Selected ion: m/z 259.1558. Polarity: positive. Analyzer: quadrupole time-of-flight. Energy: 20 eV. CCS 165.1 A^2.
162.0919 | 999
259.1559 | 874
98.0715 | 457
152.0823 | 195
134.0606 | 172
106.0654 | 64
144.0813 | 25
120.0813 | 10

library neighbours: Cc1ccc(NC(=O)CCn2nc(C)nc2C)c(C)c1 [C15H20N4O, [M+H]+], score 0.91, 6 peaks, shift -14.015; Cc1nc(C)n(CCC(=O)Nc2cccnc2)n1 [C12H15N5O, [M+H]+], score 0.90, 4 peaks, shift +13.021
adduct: [M+H]+
candidate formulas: C14H18N4O (+1.8 ppm), C13H23ClN2O (-5.3 ppm), C8H20F2N4O3 (-7.1 ppm); 10 CHNOPSFCl formulas within 10 ppm
formula: C14H18N4O
fragments: 162.0919 C10H12NO+; 152.0823 C7H10N3O+; 134.0606 C8H8NO+; 106.0654 C7H8N+; 98.0715 C4H8N3+
smiles: Cc1ccc(NC(=O)CCn2nc(C)nc2C)cc1
